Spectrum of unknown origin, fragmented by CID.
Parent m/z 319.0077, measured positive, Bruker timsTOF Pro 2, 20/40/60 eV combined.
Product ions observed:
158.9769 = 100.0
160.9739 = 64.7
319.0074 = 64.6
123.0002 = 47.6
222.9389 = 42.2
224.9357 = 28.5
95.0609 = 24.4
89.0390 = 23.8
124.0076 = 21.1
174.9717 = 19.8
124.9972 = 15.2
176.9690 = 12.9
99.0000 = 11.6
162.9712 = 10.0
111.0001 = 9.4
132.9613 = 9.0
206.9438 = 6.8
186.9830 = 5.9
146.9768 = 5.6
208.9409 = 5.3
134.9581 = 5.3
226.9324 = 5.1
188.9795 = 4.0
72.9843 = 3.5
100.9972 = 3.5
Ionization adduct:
[M+H]+
Composition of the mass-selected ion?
C12H13Cl2N2O2S+
Interpret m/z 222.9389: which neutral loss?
C5H8N2
What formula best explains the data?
C12H12Cl2N2O2S
Rings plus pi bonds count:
7
Substructures:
benzene ring, imidazole, aryl chloride
SMILES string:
CCc1nccn1S(=O)(=O)c1ccc(Cl)c(C)c1Cl
Name:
1-(2,4-dichloro-3-methylbenzenesulfonyl)-2-ethyl-1H-imidazole
